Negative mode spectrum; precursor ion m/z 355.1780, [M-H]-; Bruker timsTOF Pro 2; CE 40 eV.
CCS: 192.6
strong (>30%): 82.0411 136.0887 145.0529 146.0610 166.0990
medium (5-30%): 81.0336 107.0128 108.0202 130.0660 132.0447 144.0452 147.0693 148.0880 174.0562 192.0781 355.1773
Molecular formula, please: C19H24N4O3. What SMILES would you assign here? COc1ccc2c(c1)CN(C(=O)Nc1ccnn1CC1CCOC1)CC2.
